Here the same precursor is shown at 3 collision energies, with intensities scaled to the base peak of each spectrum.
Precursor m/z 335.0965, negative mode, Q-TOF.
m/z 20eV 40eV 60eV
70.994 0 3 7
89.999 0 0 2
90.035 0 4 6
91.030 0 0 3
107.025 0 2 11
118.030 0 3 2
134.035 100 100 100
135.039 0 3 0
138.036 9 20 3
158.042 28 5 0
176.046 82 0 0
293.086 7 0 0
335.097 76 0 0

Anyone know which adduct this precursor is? [M-H]-. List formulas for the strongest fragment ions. 176.046 C8H6N3O2-; 158.042 C7H6F2NO-; 138.036 C7H5FNO-; 134.035 C6H4N3O-. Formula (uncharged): C15H14F2N4O3. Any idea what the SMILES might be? CC(=O)Nc1cccnc1NC(=O)c1oc(C2CC2)nc1C(F)F.
